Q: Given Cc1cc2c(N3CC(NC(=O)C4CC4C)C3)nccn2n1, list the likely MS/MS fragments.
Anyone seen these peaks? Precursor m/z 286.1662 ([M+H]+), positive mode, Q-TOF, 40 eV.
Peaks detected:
large [>30%]: 161.083	187.099
medium [5-30%]: 80.049	83.049	119.061	120.057	132.056	146.072	149.082	160.087	170.072	172.075	175.098	204.125	286.166
CCS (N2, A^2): 170.4
